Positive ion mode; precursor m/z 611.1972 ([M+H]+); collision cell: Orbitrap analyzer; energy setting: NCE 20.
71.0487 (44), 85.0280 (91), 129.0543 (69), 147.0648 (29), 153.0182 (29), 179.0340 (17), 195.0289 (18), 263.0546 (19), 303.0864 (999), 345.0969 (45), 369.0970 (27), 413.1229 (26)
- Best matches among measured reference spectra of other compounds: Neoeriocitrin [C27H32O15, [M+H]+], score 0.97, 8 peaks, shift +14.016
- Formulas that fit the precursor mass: C28H34O15 (+0.3 ppm), C27H36Cl2N6O4S (+0.6 ppm), C23H43Cl2F2N4O2PS2 (-1.8 ppm), C16H37F2N4O16P (-1.8 ppm), C16H36FN10O8PS2 (+3.0 ppm); 448 CHNOPSFCl formulas within 5 ppm
- What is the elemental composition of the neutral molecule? C28H34O15
- Which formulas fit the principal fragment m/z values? 345.0969 C18H17O7+, 303.0864 C16H15O6+, 129.0543 C6H9O3+, 85.0280 C4H5O2+, 71.0487 C4H7O+
- What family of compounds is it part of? Flavonoid glycosides
- How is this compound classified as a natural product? Shikimates and Phenylpropanoids; Flavonoids
- Propose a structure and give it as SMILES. COc1ccc(C2CC(=O)c3c(O)cc(OC4OC(COC5OC(C)C(O)C(O)C5O)C(O)C(O)C4O)cc3O2)cc1O
- Annotated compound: hesperidin
